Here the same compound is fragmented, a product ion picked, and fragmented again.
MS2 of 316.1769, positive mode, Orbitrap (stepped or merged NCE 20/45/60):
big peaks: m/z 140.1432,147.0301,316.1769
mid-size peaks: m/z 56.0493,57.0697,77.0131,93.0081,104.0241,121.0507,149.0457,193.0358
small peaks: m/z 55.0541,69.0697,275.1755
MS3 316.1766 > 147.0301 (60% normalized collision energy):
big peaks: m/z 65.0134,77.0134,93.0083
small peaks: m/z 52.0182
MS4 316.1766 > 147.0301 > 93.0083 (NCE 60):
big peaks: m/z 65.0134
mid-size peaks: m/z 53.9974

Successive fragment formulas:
C16H22N5O2+ -(C10H19NO)-> C6H3N4O+ -(C2H2N2)-> C4HN2O+
1. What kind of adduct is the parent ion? [M+H]+
2. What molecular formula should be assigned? C16H21N5O2
3. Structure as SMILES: c1ncnc2[nH]c(=O)c(C(=O)N3CCC(C(C)(C)C)CC3)nc12
